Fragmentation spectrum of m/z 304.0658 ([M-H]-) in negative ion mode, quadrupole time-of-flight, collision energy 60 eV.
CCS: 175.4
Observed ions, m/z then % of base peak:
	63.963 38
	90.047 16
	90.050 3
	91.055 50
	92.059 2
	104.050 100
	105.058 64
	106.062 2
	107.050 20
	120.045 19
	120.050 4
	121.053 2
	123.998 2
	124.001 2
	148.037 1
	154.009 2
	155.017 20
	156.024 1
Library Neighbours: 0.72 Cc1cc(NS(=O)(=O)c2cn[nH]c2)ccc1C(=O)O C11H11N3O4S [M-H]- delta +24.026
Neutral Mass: 305.0722
Candidate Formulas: C8H21ClN3O3PS (+0.3 ppm), C7H17ClFN5O3S (+2.0 ppm), C15H15NO4S (+2.9 ppm), C10H22Cl2NO3P (+5.4 ppm), C19H7N5 (+9.6 ppm); 52 CHNOPSFCl formulas within 10 ppm
Formula: C15H15NO4S
Smiles: Cc1ccc(S(=O)(=O)N(C)c2ccc(C(=O)O)cc2)cc1
